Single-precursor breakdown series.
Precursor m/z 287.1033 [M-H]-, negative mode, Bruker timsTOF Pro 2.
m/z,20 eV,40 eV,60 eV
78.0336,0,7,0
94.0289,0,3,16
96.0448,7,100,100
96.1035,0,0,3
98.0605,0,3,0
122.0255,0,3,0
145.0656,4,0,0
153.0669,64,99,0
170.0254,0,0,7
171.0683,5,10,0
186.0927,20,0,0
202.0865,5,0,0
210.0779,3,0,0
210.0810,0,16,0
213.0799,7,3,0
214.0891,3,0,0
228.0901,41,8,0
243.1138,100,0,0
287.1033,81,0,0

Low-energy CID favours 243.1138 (C14H15N2O2-), whereas high-energy CID favours 96.0448 (C5H6NO-).
{"fragments": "243.1138 C14H15N2O2-, 228.0901 C13H12N2O2-, 210.0810 C13H10N2O-, 153.0669 C7H9N2O2-, 96.0448 C5H6NO-, 94.0289 C5H4NO-", "formula": "C15H16N2O4", "smiles": "Cc1noc(C)c1C(=O)N(C)Cc1ccc(C(=O)O)cc1", "name": "4-{[1-(3,5-dimethyl-1,2-oxazol-4-yl)-N-methylformamido]methyl}benzoic acid"}
